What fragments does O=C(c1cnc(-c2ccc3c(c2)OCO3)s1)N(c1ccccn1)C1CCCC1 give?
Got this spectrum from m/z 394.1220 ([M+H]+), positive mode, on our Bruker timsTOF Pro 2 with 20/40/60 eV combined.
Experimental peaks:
78.034|7.6 C5H4N+, 95.061|5.2 C5H7N2+, 107.061|2.8 C6H7N2+, 121.040|12.9 C6H5N2O+
135.056|14.0 C7H7N2O+, 147.032|2.3, 148.025|27.4, 151.033|4.3
165.001|9.9, 176.017|12.0 C9H6NOS+, 179.028|100.0, 204.012|7.3 C10H6NO2S+
206.027|33.3 C10H8NO2S+, 231.023|8.1, 232.012|3.2, 247.090|38.8
309.036|2.3, 326.060|4.9 C16H12N3O3S+, 394.123|58.2 C21H20N3O3S+
Collision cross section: 197.1
